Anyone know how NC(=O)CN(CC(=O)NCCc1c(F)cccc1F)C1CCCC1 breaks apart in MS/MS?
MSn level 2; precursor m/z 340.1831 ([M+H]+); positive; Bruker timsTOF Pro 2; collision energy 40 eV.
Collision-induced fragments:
87.055  8 C3H7N2O+
141.052  36 C8H7F2+
155.119  4 C8H15N2O+
156.062  4 C8H8F2N+
158.078  5 C8H10F2N+
170.078  100 C9H10F2N+
227.100  18 C11H13F2N2O+
Collision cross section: 178.6
